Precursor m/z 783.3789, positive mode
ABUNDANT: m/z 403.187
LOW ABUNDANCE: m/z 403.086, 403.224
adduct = [2M+Na]+
formula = C20H24N6O2
instrument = Bruker timsTOF Pro 2
collision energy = 20 eV
ccs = 276.3
